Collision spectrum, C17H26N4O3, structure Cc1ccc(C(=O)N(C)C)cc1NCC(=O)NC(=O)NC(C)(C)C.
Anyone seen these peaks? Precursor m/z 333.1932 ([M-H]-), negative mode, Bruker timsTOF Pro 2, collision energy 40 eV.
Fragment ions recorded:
159.056 (5) C9H7N2O-;
173.049 (7);
174.081 (40) C10H10N2O-;
177.102 (28) C10H13N2O-;
187.088 (83) C11H11N2O-;
189.103 (74) C11H13N2O-;
191.118 (16) C11H15N2O-;
202.073 (3) C11H10N2O2-;
216.115 (4) C12H14N3O-;
217.097 (32) C12H13N2O2-;
234.124 (100) C12H16N3O2-;
235.122 (4)
Ion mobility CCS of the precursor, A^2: 194.8
